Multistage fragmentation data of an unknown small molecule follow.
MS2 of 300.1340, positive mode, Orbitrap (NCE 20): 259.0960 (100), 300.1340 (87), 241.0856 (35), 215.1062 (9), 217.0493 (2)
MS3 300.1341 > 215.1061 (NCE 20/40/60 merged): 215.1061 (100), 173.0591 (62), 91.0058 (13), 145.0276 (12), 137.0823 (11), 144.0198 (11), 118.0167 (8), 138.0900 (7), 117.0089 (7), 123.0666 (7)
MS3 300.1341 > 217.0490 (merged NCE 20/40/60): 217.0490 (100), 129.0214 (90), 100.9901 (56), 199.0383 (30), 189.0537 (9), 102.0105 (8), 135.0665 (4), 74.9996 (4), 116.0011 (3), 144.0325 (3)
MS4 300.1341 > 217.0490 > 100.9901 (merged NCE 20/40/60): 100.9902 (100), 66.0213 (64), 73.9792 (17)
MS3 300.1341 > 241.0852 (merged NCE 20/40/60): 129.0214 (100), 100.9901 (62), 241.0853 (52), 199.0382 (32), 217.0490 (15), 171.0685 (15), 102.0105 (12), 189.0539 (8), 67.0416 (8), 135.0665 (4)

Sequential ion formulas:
C11H19ClN7O+ -(C2H3N3O)-> C9H16ClN4+
C11H19ClN7O+ -(CH5N3)-> C10H14ClN4O+
1. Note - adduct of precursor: [M+H]+
2. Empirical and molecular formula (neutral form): C11H18ClN7O
3. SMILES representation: c1(Cl)nc(C(=O)N=C(N)N)c(N)nc1N(CC)C(C)C
4. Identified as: EIPA
